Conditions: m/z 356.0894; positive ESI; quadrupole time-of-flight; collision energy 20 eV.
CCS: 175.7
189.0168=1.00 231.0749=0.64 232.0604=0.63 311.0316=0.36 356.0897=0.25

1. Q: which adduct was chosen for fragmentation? [M+H]+
2. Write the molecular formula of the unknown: C12H16F3N3O4S
3. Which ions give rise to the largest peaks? 311.0316 C10H10F3N2O4S+; 231.0749 C10H10F3N2O+
4. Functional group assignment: amide; sulfonamide; benzene ring; trifluoromethyl
5. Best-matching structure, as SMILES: CN(C)S(=O)(=O)NCCNC(=O)c1ccc(OC(F)(F)F)cc1
